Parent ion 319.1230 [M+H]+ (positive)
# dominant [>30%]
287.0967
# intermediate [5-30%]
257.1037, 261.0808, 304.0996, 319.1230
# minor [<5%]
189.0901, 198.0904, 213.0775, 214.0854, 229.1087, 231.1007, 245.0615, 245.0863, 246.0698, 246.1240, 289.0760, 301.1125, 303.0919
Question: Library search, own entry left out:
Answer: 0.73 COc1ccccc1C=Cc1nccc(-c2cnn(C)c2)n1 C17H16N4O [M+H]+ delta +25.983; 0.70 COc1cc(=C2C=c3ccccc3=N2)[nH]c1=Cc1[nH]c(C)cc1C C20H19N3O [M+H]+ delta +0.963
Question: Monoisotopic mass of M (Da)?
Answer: 318.1150
Question: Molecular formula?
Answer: C15H18N4O2S
Question: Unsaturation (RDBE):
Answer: 9
Question: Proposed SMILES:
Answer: COc1ccc(NC(C)=O)cc1Nc1nc(SC)ncc1C
Question: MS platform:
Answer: Orbitrap ID-X
Question: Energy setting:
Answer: 45% (normalized)
